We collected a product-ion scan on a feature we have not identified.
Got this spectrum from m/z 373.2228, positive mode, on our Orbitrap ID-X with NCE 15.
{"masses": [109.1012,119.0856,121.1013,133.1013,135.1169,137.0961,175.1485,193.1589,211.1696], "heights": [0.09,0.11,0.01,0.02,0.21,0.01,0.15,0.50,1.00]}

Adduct [M+H]+ -> M = 373.2228 - 1.0073 = 372.2155 Da
Accurate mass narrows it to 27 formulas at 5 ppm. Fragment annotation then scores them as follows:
C20H36O2S2 -0.4 ppm, 100%
C14H29N8O2P +1.1 ppm, 100%
C20H28N4O3 -1.7 ppm, 100%
C19H32O7 +1.9 ppm, 100%
Rather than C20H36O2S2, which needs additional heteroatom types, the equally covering C19H32O7 is selected (+1.9 ppm, RDBE 4).
MS2 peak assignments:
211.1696 C13H23O2+, loss of an anhydrohexose (C6H10O5)
193.1589 C13H21O+, loss of a hexose (C6H12O6)
175.1485 C13H19+, loss of C6H14O7
135.1169 C10H15+, loss of C9H18O7
119.0856 C9H11+, loss of C10H22O7
109.1012 C8H13+, loss of C11H20O7
Pathway, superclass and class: Terpenoids / Apocarotenoids
Organisms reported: Epimedium sagittatum, Epimedium grandiflorum
The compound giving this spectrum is 3,5,5-Trimethyl-4-[3-(beta-D-glucopyranosyloxy)butyl]-2-cyclohexene-1-one, C19H32O7, SMILES CC1=CC(=O)CC(C)(C)C1CCC(C)OC1OC(CO)C(O)C(O)C1O.
